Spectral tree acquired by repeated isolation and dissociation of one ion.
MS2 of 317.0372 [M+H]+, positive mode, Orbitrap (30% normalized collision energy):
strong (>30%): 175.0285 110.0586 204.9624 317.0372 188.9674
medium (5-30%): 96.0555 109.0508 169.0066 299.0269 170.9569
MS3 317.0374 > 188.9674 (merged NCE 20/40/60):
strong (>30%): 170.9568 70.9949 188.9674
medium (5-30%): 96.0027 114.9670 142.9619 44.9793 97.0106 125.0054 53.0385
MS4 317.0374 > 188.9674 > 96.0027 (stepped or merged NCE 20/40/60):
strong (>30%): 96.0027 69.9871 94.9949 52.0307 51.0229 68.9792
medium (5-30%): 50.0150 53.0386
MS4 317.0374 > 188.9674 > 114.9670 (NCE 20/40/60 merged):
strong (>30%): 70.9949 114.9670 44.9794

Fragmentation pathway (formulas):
C10H13N4O4S2+ -(C4H8N4O)-> C6H5O3S2+ -(CHO3S)-> C5H4S+
C10H13N4O4S2+ -(C4H8N4O)-> C6H5O3S2+ -(C2H2O3)-> C4H3S2+
Q: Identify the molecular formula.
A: C10H12N4O4S2
Q: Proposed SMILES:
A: Cc1cc(S(=O)(=O)NCCc2ncn[nH]2)sc1C(=O)O
